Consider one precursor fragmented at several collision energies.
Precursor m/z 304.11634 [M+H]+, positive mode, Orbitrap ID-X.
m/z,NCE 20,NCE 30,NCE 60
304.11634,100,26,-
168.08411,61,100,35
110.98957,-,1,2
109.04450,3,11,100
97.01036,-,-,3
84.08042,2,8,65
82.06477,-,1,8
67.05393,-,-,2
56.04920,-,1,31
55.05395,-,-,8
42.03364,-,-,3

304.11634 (C17H19FNOS+) is most intense at low collision energy but is overtaken by 109.04450 (C7H6F+) at high collision energy.
Q: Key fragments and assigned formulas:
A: 168.08411 C9H14NS+; 109.04450 C7H6F+; 84.08042 C5H10N+; 56.04920 C3H6N+
Q: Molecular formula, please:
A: C17H18FNOS
Q: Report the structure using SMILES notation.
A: O=C(Cc1ccc(F)cc1)N1CCC(c2ccsc2)CC1
